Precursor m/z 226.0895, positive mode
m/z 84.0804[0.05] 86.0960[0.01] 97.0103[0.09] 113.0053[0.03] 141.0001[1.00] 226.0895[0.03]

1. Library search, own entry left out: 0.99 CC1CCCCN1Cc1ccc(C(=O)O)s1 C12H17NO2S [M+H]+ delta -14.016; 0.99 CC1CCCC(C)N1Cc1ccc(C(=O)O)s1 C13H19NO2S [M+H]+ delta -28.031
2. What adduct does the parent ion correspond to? [M+H]+
3. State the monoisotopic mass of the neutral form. 225.0823
4. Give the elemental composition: C11H15NO2S
5. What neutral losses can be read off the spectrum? C5H11N (piperidine) to 141.0001
6. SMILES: O=C(O)c1ccc(CN2CCCCC2)s1
7. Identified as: 5-(piperidin-1-ylmethyl)thiophene-2-carboxylic acid
8. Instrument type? Orbitrap ID-X
9. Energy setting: 30% (normalized)
